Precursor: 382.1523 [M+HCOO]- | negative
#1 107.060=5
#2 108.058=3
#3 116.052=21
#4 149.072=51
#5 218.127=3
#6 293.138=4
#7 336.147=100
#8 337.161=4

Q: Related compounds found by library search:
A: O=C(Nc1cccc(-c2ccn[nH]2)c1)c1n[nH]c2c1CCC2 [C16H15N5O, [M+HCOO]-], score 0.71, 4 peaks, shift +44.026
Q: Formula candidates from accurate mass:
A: C18H19N5O2 (+0.7 ppm), C18H27NOS2 (+2.0 ppm), C15H20FN5O3 (-2.7 ppm); 37 CHNOPSFCl formulas within 10 ppm
Q: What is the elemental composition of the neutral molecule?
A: C18H19N5O2
Q: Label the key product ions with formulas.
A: 337.161 C18H19N5O2-, 336.147 C18H18N5O2-, 149.072 C8H9N2O-, 116.052 C8H6N-
Q: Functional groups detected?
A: amide; urea; benzene ring; pyridine; imidazole
Q: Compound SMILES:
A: NC(=O)C(NC(=O)NCCc1cn2ccccc2n1)c1ccccc1
Q: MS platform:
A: Bruker timsTOF Pro 2
Q: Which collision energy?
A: 20/40/60 eV combined
Q: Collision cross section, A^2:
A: 191.9
